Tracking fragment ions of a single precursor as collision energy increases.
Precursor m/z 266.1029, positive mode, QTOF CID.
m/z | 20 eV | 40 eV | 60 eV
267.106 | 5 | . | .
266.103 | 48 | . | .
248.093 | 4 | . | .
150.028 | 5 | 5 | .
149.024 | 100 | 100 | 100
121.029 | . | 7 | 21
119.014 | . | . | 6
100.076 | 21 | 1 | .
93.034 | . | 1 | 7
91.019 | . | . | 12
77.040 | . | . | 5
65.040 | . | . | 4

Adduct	[M+H]+
Formula	C13H15NO5
Smiles	O=C(c1cccc2c1OCO2)N1CC(O)CC1CO
